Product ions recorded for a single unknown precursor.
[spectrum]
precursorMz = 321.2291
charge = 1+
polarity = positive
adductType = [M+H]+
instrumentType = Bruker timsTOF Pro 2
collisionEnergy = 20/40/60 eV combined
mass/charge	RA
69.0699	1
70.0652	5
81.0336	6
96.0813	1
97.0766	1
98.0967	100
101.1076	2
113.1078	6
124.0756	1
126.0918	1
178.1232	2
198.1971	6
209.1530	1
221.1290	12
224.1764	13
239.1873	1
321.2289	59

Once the [M+H]+ adduct is accounted for, M = 321.2291 - 1.0073 = 320.2218 Da.
12 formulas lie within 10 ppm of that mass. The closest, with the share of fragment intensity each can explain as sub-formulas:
C10H28N10S -0.3 ppm, 97%
C17H28N4O2 +1.9 ppm, 100%
C10H25FN10O +6.7 ppm, 97%
Under C17H28N4O2, m/z 198.1971 reads as C11H24N3+; under C10H28N10S it has no valid formula.
Preferred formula C17H28N4O2 -- +1.9 ppm, RDBE 6, strongest fragment support.
Identify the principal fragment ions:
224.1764 C12H22N3O+, loss of C5H7NO
221.1290 C12H17N2O2+, loss of C5H12N2
113.1078 C6H13N2+, loss of C11H16N2O2
98.0967 C6H12N+, loss of C11H17N3O2
81.0336 C5H5O+, loss of C12H24N4O
Fragment-to-structure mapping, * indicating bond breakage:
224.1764 *C(=O)N1CCC(CN2CCN(C)CC2)CC1
221.1290 *CC1CCN(C(=O)NCc2ccoc2)CC1
113.1078 *CN1CCN(C)CC1
98.0967 *CC1CCN(*)CC1
These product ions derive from CN1CCN(CC2CCN(C(=O)NCc3ccoc3)CC2)CC1, molecular formula C17H28N4O2.
